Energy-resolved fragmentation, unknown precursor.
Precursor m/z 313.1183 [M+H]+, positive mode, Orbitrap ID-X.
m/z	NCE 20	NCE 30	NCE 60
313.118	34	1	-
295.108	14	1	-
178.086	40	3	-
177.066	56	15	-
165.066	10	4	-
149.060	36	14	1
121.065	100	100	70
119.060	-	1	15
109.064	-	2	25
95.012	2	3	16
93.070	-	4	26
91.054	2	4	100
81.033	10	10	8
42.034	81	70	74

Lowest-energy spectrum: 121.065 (C8H9O+) on top. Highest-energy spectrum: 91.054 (C7H7+) on top.
Q: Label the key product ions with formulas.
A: 295.108 C17H15N2O3+, 178.086 C10H12NO2+, 177.066 C9H9N2O2+, 149.060 C9H9O2+, 121.065 C8H9O+, 119.060 C7H7N2+, 109.064 C7H9O+, 93.070 C7H9+
Q: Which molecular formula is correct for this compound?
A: C17H16N2O4
Q: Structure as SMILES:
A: C(=O)(COc1ccccc1C)NCc1cc(-c2ccco2)on1
